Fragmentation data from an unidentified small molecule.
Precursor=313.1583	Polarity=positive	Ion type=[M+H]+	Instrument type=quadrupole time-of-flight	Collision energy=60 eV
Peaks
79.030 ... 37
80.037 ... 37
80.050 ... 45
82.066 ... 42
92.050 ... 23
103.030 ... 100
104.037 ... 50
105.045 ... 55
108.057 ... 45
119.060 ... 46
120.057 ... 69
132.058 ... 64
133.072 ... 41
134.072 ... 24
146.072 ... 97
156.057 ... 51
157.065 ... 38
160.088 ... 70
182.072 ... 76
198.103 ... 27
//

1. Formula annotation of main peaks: 182.072 C11H8N3+; 160.088 C9H10N3+; 156.057 C9H6N3+; 146.072 C8H8N3+; 120.057 C6H6N3+; 119.060 C7H7N2+; 105.045 C6H5N2+; 103.030 C6H3N2+
2. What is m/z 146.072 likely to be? C8H8N3+
3. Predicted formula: C16H17FN6
4. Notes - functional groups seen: nitrile, pyridine, pyrrolidine, pyrimidine
5. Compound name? 6-({[(2S,4S)-4-fluoro-1-(pyrimidin-4-yl)pyrrolidin-2-yl]methyl}(methyl)amino)pyridine-3-carbonitrile
6. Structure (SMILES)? CN(CC1CC(F)CN1c1ccncn1)c1ccc(C#N)cn1
